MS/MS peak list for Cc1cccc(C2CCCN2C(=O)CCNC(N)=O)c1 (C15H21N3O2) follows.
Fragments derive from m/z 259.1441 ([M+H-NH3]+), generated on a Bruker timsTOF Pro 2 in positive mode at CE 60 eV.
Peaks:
strong (>30%): 77.039 91.055 105.071 115.055 128.063 129.070 130.078
medium (5-30%): 79.054 103.055 117.070 127.055
weak (<5%): 70.066
